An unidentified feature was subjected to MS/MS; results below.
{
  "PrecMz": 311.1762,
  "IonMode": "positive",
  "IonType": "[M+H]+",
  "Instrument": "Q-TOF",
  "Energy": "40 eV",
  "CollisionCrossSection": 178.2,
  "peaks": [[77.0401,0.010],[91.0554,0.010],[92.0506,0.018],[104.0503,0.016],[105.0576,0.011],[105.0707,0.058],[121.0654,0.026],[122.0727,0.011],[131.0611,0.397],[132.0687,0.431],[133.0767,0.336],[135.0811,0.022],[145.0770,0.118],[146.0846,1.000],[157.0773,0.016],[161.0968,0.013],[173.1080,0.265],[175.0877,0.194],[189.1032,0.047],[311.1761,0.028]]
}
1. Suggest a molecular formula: C19H22N2O2
2. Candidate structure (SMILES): Cc1ccc(OCC(O)Cn2c(C)nc3ccccc32)c(C)c1
